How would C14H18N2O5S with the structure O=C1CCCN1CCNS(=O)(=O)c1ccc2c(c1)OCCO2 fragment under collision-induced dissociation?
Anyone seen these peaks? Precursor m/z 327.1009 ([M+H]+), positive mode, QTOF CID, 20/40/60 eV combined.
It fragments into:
{"mz": [77.0393,79.0183,84.0811,107.0134,111.0925,112.0784,135.0447,151.0401,163.0507,167.9882,183.0121,191.0494,199.0067,309.0904,327.1017],
 "I": [2,3,3,49,100,58,49,8,4,3,33,20,12,7,56],
 "annotation": ["C6H5+","C5H3O+","C5H10N+","C6H3O2+","C6H11N2+","C6H10NO+","C8H7O2+","","","","C8H7O3S+","","C8H7O4S+","C14H17N2O4S+","C14H19N2O5S+"]}
